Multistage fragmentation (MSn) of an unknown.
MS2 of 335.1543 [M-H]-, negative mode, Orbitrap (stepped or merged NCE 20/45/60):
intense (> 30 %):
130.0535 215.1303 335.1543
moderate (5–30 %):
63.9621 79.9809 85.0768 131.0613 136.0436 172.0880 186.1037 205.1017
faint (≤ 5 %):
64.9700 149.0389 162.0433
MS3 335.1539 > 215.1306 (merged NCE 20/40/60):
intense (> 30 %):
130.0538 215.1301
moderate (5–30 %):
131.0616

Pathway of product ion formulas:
C16H23N4O2S- -(C4H8O2S)-> C12H15N4-
Chemical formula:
C16H24N4O2S
Tentative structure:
n1c(CN2CCN(S(=O)(=O)CCCC)CC2)[nH]c2ccccc12
